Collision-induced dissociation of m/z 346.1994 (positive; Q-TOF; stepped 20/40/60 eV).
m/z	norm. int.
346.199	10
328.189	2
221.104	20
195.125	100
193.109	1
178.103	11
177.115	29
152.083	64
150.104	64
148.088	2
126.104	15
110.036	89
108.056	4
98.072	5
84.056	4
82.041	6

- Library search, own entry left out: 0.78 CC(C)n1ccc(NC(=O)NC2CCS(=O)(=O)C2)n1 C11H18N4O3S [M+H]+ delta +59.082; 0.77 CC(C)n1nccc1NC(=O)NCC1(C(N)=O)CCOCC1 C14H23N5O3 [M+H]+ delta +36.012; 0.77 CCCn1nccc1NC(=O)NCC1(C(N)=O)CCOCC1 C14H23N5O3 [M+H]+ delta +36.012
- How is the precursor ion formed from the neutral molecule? [M+H]+
- Based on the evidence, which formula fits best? C16H23N7O2
- Can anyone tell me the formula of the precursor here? C16H24N7O2+
- What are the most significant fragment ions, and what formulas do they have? 195.125 C9H15N4O+, 150.104 C8H12N3+, 110.036 C4H4N3O+
- Molecular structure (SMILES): CC(C)n1ccc(NC(=O)NC2CCCN(c3ccn(C)n3)C2=O)n1
- Which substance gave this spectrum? 1-[1-(1-methyl-1H-pyrazol-3-yl)-2-oxopiperidin-3-yl]-3-[1-(propan-2-yl)-1H-pyrazol-3-yl]urea
